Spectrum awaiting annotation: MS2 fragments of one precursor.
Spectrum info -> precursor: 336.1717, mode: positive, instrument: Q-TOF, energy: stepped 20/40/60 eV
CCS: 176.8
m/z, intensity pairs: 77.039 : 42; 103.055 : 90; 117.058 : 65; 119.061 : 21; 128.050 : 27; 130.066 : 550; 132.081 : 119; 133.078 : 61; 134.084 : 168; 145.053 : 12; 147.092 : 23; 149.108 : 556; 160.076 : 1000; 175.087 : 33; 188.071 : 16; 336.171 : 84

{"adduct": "[M+H]+", "neutral_mass": "335.1634", "precursor_ion": "C20H22N3O2+", "fragments": "160.076 C10H10NO+; 149.108 C9H13N2+; 134.084 C8H10N2+; 132.081 C9H10N+; 130.066 C9H8N+", "diagnostic_ions": "130.066 = indolylmethyl (quinolinium); 77.039 = phenyl", "formula": "C20H21N3O2", "rdbe": "12", "groups": "amide, methoxy, aniline nitrogen, benzene ring, indole", "smiles": "COc1cccc2[nH]cc(CC(=O)N3CCN(C)c4ccccc43)c12"}
